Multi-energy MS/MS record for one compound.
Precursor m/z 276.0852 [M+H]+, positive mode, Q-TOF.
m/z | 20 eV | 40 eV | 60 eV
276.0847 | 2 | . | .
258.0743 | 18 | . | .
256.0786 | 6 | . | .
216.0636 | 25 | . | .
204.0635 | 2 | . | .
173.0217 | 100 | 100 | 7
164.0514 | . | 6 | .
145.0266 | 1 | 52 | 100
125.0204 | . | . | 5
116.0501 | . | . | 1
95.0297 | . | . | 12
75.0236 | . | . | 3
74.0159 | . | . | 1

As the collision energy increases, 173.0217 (C8H4F3O+) gives way to 145.0266 (C7H4F3+) as the dominant ion.
1. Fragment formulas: 258.0743 C12H11F3NO2+, 216.0636 C10H9F3NO+, 173.0217 C8H4F3O+, 145.0266 C7H4F3+
2. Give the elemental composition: C12H12F3NO3
3. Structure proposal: CN(CCC(=O)O)C(=O)c1ccccc1C(F)(F)F
